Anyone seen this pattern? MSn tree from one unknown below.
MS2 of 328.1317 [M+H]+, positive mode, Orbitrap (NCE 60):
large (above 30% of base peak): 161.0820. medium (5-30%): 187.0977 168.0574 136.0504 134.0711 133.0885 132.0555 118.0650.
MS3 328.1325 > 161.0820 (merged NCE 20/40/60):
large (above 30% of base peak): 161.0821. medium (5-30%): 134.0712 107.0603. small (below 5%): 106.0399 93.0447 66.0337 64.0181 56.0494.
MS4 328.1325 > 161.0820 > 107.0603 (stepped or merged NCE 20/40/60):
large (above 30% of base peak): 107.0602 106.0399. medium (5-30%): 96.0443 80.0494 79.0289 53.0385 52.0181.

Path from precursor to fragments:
C17H19ClN5+ -(C9H10ClN)-> C8H9N4+ -(C2H2N2)-> C6H7N2+
{"formula": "C17H18ClN5", "smiles": "Cc1ccc(Cl)cc1N1CCN(c2nccn3nccc23)CC1", "name": "1-(5-chloro-2-methylphenyl)-4-{pyrazolo[1,5-a]pyrazin-4-yl}piperazine"}
